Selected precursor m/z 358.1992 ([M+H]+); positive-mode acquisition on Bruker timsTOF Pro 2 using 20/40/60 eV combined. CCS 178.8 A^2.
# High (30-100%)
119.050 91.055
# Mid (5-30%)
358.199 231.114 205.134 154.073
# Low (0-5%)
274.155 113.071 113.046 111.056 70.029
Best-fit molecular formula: C17H23N7O2. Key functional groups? amide, urea, benzene ring, piperazine. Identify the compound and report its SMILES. Cc1ccc(C(=O)N2CCN(C(=O)NC(C)c3nnnn3C)CC2)cc1. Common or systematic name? N-[1-(1-methyl-1H-1,2,3,4-tetrazol-5-yl)ethyl]-4-(4-methylbenzoyl)piperazine-1-carboxamide.
